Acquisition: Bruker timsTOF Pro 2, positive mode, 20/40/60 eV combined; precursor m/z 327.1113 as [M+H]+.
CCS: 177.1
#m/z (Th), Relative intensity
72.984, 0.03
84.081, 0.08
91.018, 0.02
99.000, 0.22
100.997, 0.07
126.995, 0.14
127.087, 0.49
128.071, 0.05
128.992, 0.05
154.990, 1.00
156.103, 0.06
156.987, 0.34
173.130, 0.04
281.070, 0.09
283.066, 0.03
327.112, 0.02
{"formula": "C15H19ClN2O4", "name": "ethyl 4-(3-chloro-4-hydroxybenzamido)piperidine-1-carboxylate", "smiles": "CCOC(=O)N1CCC(NC(=O)c2ccc(O)c(Cl)c2)CC1"}
